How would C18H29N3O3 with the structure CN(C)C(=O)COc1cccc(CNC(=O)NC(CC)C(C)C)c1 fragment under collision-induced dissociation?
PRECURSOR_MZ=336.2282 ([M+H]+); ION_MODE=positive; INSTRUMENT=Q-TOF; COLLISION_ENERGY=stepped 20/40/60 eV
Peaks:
77.0385   9 | 86.0601   3 | 91.0544   29 | 93.0702   14 | 102.1281   3
121.0652   51 | 136.1123   2 | 161.0601   3 | 164.1073   9 | 192.1025   100
209.1290   35
Collision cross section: 176.8
